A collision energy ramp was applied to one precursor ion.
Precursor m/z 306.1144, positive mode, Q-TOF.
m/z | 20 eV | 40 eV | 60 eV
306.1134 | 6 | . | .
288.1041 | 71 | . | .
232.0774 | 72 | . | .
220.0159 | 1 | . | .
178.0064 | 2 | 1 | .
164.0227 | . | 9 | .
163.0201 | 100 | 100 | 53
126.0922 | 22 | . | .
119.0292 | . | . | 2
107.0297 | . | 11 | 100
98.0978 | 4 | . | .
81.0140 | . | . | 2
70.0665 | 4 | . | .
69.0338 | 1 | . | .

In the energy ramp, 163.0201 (C9H4FO2+) starts as the base peak and 107.0297 (C7H4F+) ends as it.
{"adduct": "[M+H]+", "fragments": "288.1041 C16H15FNO3+, 232.0774 C13H11FNO2+, 163.0201 C9H4FO2+, 126.0922 C7H12NO+, 107.0297 C7H4F+", "formula": "C16H16FNO4", "smiles": "O=C(O)C(C)CN(C(=O)c1cc2cc(F)ccc2o1)C1CC1", "name": "3-[N-cyclopropyl-1-(5-fluoro-1-benzofuran-2-yl)formamido]-2-methylpropanoic acid"}
